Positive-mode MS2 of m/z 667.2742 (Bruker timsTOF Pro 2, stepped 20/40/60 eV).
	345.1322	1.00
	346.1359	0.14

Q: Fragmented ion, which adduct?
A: [2M+Na]+
Q: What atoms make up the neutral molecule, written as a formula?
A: C18H18N4O2
